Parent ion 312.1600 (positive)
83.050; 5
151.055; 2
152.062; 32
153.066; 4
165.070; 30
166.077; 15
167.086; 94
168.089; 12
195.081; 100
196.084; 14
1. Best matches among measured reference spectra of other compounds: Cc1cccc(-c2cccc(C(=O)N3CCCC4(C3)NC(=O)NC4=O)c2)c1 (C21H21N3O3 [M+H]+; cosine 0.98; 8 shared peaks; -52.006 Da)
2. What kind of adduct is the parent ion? [M+H]+
3. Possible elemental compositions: C12H21N7OS (-0.3 ppm), C19H21NO3 (+1.9 ppm), C17H18FN5 (-6.1 ppm), C12H18FN7O2 (+6.8 ppm); 29 CHNOPSFCl formulas within 10 ppm
4. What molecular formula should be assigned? C19H21NO3
5. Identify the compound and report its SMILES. Cc1ccccc1-c1ccccc1C(=O)NC1CCOCC1O
6. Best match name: rac-N-[(3R,4S)-3-hydroxyoxan-4-yl]-2'-methyl-[1,1'-biphenyl]-2-carboxamide
7. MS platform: Bruker timsTOF Pro 2
8. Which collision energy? 40 eV
9. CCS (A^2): 170.1
